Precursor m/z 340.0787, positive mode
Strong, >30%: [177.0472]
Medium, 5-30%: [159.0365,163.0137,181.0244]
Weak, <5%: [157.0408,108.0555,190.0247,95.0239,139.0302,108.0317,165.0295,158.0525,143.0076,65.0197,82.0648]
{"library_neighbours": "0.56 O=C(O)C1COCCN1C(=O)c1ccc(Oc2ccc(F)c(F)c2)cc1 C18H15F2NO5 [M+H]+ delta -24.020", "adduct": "[M+H]+", "neutral_mass": "339.0714", "candidate_formulas": "C12H11F2N7OS (+0.1 ppm), C9H20F2NO6PS (-0.8 ppm), C22H13NOS (-1.1 ppm), C7H14F4N5O4P (-1.6 ppm); 46 CHNOPSFCl formulas within 5 ppm", "formula": "C12H11F2N7OS", "fragments": "159.0365 C6H5F2N2O+; 108.0555 C5H6N3+; 95.0239 C4H3N2O+", "smiles": "Cn1cc(-c2nsc(NC(=O)c3ccn(CC(F)F)n3)n2)cn1", "instrument": "Orbitrap ID-X", "collision_energy": "60% (normalized)"}
